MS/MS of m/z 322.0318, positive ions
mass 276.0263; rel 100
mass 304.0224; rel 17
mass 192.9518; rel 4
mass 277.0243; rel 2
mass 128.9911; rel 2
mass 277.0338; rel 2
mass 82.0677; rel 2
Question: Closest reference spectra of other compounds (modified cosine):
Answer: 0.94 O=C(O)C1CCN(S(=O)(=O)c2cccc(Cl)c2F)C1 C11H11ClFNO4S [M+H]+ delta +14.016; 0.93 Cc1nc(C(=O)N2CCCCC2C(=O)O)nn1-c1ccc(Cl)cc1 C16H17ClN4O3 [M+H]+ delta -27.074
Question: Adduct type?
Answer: [M+H]+
Question: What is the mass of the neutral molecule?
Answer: 321.0238
Question: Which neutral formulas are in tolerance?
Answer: C12H13ClFNO4S (+2.3 ppm), C9H11ClF3NO6 (+5.7 ppm), C13H14ClF2NS2 (+6.5 ppm); 83 CHNOPSFCl formulas within 10 ppm
Question: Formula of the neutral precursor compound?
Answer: C12H13ClFNO4S
Question: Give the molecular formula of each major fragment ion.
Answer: 304.0224 C12H12ClFNO3S+, 276.0263 C11H12ClFNO2S+, 192.9518 C6H3ClFO2S+
Question: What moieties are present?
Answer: carboxylic acid; sulfonamide; benzene ring; pyrrolidine; aryl fluoride; aryl chloride
Question: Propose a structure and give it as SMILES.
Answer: CC1CN(S(=O)(=O)c2cc(F)cc(Cl)c2)CC1C(=O)O
Question: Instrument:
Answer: Bruker timsTOF Pro 2
Question: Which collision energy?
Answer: 20 eV
Question: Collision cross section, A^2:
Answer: 164.3
